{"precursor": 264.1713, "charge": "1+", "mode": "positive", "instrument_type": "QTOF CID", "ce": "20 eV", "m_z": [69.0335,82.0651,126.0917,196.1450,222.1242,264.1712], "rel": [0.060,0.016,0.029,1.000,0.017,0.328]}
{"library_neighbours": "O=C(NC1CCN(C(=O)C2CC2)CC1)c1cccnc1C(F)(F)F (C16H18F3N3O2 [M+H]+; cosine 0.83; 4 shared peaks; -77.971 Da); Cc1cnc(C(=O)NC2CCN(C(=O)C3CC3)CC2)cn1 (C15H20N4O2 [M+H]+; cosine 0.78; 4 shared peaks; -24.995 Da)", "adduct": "[M+H]+", "neutral_mass": "263.1634", "formula": "C14H21N3O2", "fragments": "196.1450 C10H18N3O+; 69.0335 C4H5O+", "smiles": "C1(C(=O)N2CCC(Cc3nc(CC)no3)CC2)CC1", "name": "1-cyclopropanecarbonyl-4-[(3-ethyl-1,2,4-oxadiazol-5-yl)methyl]piperidine"}
